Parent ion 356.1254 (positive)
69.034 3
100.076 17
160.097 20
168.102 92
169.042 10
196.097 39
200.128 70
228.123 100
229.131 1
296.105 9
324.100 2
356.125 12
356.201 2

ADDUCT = [M+H]+
FORMULA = C17H22ClNO5
FRAGMENTS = 228.123 C11H18NO4+, 200.128 C10H18NO3+, 168.102 C9H14NO2+
GROUPS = ester; amide; methoxy; benzene ring; pyrrolidine; aryl chloride
SMILES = COC(=O)C1CC(OC)CN1C(=O)C(C)(C)Oc1ccc(Cl)cc1
INSTRUMENT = Orbitrap ID-X
COLLISION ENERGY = 15% (normalized)
